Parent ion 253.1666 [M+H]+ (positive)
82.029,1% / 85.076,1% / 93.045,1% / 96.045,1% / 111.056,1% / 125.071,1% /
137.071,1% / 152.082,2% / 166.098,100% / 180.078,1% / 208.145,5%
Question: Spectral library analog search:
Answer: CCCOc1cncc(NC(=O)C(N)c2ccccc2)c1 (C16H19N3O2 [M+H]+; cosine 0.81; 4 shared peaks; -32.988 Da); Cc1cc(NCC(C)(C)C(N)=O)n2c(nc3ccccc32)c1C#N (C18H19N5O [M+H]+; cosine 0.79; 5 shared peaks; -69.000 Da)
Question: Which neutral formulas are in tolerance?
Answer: C9H21FN4O3 (-1.8 ppm), C12H20N4O2 (+2.8 ppm), C10H25N2O3P (-3.8 ppm); 6 CHNOPSFCl formulas within 10 ppm
Question: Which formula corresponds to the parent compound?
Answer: C12H20N4O2
Question: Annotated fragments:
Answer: 208.145 C11H18N3O+; 166.098 C8H12N3O+
Question: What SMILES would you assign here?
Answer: COc1nc(C)nc(NCC(C)(C)C(N)=O)c1C
Question: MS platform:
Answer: Bruker timsTOF Pro 2
Question: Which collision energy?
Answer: 40 eV
Question: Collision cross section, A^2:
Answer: 158.9
